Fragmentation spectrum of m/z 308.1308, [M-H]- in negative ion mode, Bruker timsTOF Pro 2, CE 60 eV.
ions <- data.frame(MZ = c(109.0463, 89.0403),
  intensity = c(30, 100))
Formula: C16H20FNO4
Precursor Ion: C16H19FNO4-
Fragments: 109.0463 C7H6F-
Smiles: C1CC(N(CCC(=O)O)C(=O)c2cc(C)ccc2F)CCO1
